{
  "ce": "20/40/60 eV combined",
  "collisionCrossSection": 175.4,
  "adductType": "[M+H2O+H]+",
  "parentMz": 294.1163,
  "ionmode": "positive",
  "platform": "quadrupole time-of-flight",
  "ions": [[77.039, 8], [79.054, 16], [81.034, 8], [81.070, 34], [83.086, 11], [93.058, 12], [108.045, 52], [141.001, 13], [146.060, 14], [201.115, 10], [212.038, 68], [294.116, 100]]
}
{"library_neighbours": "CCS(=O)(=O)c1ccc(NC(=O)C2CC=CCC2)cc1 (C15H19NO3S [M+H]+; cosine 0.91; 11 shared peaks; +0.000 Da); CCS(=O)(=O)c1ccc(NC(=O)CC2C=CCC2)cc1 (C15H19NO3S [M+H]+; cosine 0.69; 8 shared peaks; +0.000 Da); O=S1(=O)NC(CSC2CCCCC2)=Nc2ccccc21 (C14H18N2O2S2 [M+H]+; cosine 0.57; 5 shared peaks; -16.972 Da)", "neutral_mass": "275.0991", "formula": "C12H18FNO3S", "smiles": "Cc1ccc(S(=O)(=O)NC(CO)C(C)C)c(F)c1", "name": "2-fluoro-N-[(2S)-1-hydroxy-3-methylbutan-2-yl]-4-methylbenzene-1-sulfonamide"}
